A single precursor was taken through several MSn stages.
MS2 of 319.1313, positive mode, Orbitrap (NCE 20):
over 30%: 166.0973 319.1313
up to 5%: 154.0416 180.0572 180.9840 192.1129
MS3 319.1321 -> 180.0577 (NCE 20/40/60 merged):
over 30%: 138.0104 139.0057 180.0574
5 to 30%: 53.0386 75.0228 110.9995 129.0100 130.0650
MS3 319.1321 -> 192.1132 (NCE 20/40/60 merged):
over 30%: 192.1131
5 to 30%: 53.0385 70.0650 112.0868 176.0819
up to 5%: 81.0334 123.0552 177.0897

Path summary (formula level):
C16H20ClN4O+ -(C6H9N3O)-> C10H11ClN+
C16H20ClN4O+ -(C6H6ClN)-> C10H14N3O+
Q: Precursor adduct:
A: [M+H]+
Q: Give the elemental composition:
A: C16H19ClN4O
Q: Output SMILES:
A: CCc1cc(=O)nc(N2CCN(c3ccccc3Cl)CC2)[nH]1
